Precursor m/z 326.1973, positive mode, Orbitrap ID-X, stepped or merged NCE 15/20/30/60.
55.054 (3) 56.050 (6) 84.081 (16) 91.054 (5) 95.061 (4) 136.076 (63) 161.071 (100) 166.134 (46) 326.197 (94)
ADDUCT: [M+H]+
FORMULA: C18H23N5O
FRAGMENTS: 166.134 C9H16N3+; 161.071 C9H9N2O+; 84.081 C5H10N+
SMILES: Cn1nccc1C1CCN(C(=O)Nc2ccc3c(n2)CCC3)CC1
